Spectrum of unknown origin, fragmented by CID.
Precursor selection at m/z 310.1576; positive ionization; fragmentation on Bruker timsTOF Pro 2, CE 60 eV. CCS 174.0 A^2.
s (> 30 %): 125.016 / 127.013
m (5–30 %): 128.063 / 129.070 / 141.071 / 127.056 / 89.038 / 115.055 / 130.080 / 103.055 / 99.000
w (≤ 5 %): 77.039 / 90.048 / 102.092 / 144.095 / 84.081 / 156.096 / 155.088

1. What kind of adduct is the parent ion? [M+H]+
2. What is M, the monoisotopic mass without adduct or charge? 309.1496
3. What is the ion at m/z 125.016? C7H6Cl+
4. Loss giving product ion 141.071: C6H16ClNO2
5. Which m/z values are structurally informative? 125.016 = chlorobenzyl; 77.039 = phenyl
6. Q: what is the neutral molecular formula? C17H24ClNO2
7. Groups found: amide, benzene ring, aryl chloride
8. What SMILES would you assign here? CC(C)(C)C(=O)NCC1(c2ccc(Cl)cc2)CCOCC1
9. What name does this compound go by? N-{[4-(4-chlorophenyl)oxan-4-yl]methyl}-2,2-dimethylpropanamide
